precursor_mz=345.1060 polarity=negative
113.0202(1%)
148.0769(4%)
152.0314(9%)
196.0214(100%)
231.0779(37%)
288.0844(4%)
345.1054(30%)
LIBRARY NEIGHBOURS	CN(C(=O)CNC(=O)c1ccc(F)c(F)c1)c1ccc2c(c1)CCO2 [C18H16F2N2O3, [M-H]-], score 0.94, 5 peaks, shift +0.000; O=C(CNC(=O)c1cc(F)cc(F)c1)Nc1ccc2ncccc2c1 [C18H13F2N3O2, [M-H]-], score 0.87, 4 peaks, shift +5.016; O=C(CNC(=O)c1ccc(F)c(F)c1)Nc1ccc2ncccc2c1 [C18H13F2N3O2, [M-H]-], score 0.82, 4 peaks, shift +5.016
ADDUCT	[M-H]-
NEUTRAL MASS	346.1129
FORMULA	C18H16F2N2O3
FRAGMENTS	288.0844 C16H12F2NO2-, 231.0779 C12H11N2O3-, 196.0214 C9H4F2NO2-, 152.0314 C8H4F2N-, 148.0769 C9H10NO-
SMILES	CN(C(=O)CNC(=O)c1cc(F)cc(F)c1)c1ccc2c(c1)CCO2
INSTRUMENT	Bruker timsTOF Pro 2
COLLISION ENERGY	20 eV
CCS	174.4
